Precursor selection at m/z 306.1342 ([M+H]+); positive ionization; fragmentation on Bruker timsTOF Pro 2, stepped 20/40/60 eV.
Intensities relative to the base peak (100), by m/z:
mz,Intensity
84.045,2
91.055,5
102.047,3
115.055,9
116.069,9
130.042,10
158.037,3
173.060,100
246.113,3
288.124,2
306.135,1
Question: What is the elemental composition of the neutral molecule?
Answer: C16H19NO5
Question: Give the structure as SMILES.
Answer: CCc1ccc2occ(C(=O)NC(C)(CO)C(=O)OC)c2c1
Question: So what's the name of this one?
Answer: methyl 2-[(5-ethyl-1-benzofuran-3-yl)formamido]-3-hydroxy-2-methylpropanoate
